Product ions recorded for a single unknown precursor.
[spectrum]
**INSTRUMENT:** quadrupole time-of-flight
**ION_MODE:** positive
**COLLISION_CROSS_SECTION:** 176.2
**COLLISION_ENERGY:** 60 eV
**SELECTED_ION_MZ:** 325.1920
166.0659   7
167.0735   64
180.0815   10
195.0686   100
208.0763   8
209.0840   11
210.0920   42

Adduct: [M+H]+
Neutral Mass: 324.1838
Precursor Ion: C20H25N2O2+
Fragments: 210.0920 C14H12NO+, 209.0840 C14H11NO+, 195.0686 C13H9NO+, 180.0815 C13H10N+, 167.0735 C12H9N+
Formula: C20H24N2O2
Rdbe: 10
Groups: amide; methoxy; aniline nitrogen; benzene ring; piperidine
Smiles: COC1CCCN(C(=O)c2ccccc2Nc2ccc(C)cc2)C1
